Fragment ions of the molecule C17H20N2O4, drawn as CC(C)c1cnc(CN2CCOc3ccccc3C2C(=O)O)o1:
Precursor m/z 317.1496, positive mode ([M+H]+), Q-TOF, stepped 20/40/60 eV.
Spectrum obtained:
big peaks (> 30 %): 124.0765 [C7H10NO+], 271.1452 [C16H19N2O2+] | mid-size peaks (5–30 %): 82.0658 [C5H8N+], 96.0815 [C6H10N+], 148.0770 [C9H10NO+], 178.0874 [C10H12NO2+], 206.0822 [C11H12NO3+], 317.1504 [C17H21N2O4+]
Ion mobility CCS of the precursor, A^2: 174.7
